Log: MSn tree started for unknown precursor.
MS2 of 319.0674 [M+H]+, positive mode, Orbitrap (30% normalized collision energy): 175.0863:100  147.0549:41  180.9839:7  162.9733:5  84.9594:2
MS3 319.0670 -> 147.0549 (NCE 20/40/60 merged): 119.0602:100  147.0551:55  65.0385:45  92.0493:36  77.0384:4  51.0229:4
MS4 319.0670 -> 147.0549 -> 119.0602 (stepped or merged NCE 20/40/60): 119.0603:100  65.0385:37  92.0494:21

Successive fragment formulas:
C16H16ClN2OS+ -(C8H9ClS)-> C8H7N2O+ -(CO)-> C7H7N2+
- Top-ranked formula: C16H15ClN2OS
- Tentative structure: c1cccc2c1[nH]c(=O)n2CCCSc1ccc(Cl)cc1
- Can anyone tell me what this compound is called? 1-{3-[(4-chlorophenyl)sulfanyl]propyl}-1,3-dihydro-2H-benzimidazol-2-one
